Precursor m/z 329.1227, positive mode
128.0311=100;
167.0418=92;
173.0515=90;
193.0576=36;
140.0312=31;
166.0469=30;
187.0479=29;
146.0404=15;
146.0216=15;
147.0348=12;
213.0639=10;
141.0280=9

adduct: [M+H]+
formula: C14H15F3N4O2
smiles: Cn1cc(OC2CN(c3ncccc3C(F)(F)F)CC2O)cn1
instrument: Bruker timsTOF Pro 2
collision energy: 60 eV
ccs: 172.4
